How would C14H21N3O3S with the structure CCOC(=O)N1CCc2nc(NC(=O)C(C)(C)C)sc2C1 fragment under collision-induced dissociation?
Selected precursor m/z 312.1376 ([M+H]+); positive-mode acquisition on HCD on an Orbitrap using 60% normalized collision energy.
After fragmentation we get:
{41.038, 3.1%} C3H5+ | {57.070, 100.0%} C4H9+ | {70.995, 2.2%} | {112.021, 4.1%} C5H6NS+ | {127.032, 7.5%} C5H7N2S+ | {156.059, 11.1%} C6H10N3S+ | {200.048, 4.7%} C7H10N3O2S+ | {228.080, 2.4%} C9H14N3O2S+
